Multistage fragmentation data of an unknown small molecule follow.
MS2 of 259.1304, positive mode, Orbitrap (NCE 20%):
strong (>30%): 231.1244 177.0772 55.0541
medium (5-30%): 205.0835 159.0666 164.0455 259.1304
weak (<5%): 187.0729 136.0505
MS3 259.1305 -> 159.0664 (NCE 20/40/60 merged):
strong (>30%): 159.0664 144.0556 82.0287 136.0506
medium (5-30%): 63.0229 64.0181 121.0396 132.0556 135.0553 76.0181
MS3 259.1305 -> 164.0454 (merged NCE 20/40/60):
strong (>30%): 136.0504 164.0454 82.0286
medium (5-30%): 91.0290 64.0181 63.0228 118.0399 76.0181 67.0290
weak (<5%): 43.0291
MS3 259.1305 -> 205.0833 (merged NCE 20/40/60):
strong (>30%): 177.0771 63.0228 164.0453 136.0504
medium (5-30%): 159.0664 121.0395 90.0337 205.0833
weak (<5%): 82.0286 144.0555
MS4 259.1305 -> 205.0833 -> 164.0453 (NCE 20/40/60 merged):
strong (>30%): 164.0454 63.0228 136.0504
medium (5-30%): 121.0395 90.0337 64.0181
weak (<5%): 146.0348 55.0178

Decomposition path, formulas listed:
C12H15N6O+ -(C4H6)-> C8H9N6O+ -(C3H5)-> C5H4N6O+
Adduct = [M+H]+
Formula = C12H14N6O
Smiles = CN(C(=O)c1ccc(-c2nn[nH]n2)cn1)C1CCC1
